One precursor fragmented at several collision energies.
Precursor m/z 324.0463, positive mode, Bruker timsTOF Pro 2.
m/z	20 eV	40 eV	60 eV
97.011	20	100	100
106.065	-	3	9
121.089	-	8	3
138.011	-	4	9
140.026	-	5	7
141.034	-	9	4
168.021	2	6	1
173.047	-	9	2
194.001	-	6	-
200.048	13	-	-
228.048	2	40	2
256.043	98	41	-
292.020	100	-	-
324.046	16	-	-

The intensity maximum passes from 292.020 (C14H11ClNO2S+) at low energy to 97.011 (C5H5S+) at high energy.
Which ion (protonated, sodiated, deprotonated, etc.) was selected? [M+H]+. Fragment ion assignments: 292.020 C14H11ClNO2S+, 256.043 C14H10NO2S+, 228.048 C13H10NOS+, 200.048 C9H11ClNO2+, 97.011 C5H5S+. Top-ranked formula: C15H14ClNO3S. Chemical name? methyl 4-chloro-2-methyl-3-[2-(thiophen-3-yl)acetamido]benzoate. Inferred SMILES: c1cscc1CC(=O)Nc1c(Cl)ccc(C(=O)OC)c1C.
